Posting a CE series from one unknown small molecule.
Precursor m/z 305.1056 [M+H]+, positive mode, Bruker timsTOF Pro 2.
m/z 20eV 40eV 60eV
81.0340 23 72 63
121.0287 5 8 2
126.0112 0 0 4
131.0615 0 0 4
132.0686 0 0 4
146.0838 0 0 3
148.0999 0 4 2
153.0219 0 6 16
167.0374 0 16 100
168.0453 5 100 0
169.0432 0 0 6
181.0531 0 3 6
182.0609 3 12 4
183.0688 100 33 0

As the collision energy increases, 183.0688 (C9H12ClN2+) gives way to 167.0374 (C8H8ClN2+) as the dominant ion.
Fragments	183.0688 C9H12ClN2+, 182.0609 C12H8NO+, 168.0453 C11H6NO+, 167.0374 C8H8ClN2+, 153.0219 C7H6ClN2+, 81.0340 C5H5O+
Formula	C16H17ClN2O2
Smiles	CN1CCN(C(=O)CCc2ccco2)c2cc(Cl)ccc21
